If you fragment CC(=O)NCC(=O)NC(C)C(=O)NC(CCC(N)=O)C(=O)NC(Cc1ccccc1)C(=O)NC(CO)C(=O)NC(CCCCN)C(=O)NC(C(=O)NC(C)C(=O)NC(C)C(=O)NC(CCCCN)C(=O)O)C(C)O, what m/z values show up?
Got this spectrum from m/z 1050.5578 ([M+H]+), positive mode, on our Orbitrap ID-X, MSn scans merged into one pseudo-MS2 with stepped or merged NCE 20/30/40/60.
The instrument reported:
BIG PEAKS: 44.0495 [C2H6N+], 84.0443 [C4H6NO+], 84.0807 [C5H10N+], 101.0709, 120.0808 [C8H10N+], 129.1022 [C6H13N2O+], 171.0766 [C7H11N2O3+], 299.1360
